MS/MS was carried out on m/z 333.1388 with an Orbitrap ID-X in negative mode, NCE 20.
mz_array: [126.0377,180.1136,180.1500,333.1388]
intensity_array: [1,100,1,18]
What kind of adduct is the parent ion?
[M-H]-
What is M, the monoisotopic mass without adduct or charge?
334.1463
State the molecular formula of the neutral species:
C16H22N4O2S
Main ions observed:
180.1136 C9H14N3O-
Unsaturation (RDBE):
8
Structure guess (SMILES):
CC(NC(=O)Nc1cc(C2CCCOC2)nn1C)c1cccs1
